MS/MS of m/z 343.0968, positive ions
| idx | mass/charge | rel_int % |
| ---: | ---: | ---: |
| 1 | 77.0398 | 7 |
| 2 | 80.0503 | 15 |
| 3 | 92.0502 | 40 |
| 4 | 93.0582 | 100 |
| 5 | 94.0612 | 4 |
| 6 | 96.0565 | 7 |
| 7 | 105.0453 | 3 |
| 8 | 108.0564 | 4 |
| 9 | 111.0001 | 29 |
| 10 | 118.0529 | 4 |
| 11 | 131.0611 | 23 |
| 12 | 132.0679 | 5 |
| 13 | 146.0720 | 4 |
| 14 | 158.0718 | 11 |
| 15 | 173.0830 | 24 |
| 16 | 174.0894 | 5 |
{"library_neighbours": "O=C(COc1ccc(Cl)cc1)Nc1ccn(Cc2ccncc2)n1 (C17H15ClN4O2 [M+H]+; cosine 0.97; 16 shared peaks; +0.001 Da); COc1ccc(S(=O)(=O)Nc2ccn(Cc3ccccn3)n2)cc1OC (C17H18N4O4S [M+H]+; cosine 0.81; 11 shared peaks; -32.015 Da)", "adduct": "[M+H]+", "neutral_mass": "342.0884", "candidate_formulas": "C16H20Cl2N2O2 (-1.9 ppm), C17H15ClN4O2 (+3.4 ppm), C17H14F4O3 (+4.7 ppm), C14H19ClN4O2S (-6.4 ppm), C10H20FN4O4PS (-9.3 ppm); 101 CHNOPSFCl formulas within 10 ppm", "formula": "C17H15ClN4O2", "fragments": "173.0830 C9H9N4+; 111.0001 C6H4Cl+; 93.0582 C6H7N+; 92.0502 C6H6N+; 80.0503 C5H6N+", "smiles": "O=C(COc1cccc(Cl)c1)Nc1ccn(Cc2ccncc2)n1", "instrument": "Bruker timsTOF Pro 2", "collision_energy": "60 eV", "ccs": "179.5"}
